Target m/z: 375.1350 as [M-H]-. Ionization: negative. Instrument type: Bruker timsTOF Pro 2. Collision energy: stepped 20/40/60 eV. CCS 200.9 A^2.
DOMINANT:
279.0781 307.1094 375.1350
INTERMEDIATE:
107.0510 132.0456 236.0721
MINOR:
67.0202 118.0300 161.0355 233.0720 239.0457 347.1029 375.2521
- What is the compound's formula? C22H20N2O4
- Inferred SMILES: Cc1cccc2c1OCCC2NC(=O)c1cccc(NC(=O)c2ccco2)c1
